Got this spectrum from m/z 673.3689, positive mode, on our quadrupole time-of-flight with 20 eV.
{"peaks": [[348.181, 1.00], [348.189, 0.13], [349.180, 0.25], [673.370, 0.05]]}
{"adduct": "[2M+Na]+", "formula": "C18H23N5O", "precursor_ion": "C36H46N10NaO2+"}
